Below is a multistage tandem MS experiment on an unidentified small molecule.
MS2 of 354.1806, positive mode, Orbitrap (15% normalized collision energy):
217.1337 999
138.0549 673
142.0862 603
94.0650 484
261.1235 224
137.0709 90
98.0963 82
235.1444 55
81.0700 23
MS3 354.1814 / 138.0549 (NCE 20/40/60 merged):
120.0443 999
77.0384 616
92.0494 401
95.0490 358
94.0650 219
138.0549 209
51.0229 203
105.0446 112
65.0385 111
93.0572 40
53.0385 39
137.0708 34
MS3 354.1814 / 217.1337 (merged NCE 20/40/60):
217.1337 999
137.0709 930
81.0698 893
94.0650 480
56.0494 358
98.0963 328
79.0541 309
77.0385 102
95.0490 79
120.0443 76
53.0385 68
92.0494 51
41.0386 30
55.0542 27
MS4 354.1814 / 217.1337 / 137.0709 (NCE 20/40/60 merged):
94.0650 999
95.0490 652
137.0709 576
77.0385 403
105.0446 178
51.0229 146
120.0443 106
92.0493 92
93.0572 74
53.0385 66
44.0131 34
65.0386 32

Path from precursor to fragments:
C20H24N3O3+, minus C13H16N2O gives C7H8NO2+
C20H24N3O3+, minus C7H7NO2 gives C13H17N2O+, minus C6H8 gives C7H9N2O+
Q: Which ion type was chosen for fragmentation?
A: [M+H]+
Q: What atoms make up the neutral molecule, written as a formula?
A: C20H23N3O3
Q: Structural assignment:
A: c1cccc(NC(=O)NC2CCCC(OC(=O)Nc3ccccc3)C2)c1
